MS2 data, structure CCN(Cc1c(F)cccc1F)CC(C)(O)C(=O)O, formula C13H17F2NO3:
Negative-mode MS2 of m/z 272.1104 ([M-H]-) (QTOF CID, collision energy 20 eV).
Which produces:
STRONG, above 30% of base peak:
128.072
MEDIUM, 5-30%:
272.109, 130.051, 113.021, 252.105
WEAK, below 5%:
208.115, 124.032, 93.015, 84.082
